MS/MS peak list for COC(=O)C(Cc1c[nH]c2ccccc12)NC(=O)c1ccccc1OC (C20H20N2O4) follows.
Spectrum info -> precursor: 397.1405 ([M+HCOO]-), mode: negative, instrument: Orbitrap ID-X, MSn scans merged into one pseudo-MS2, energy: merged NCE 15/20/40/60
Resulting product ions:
>30%: 351.132,222.075,190.050,175.026,158.024,119.050,44.998
5-30%: 102.035,98.996
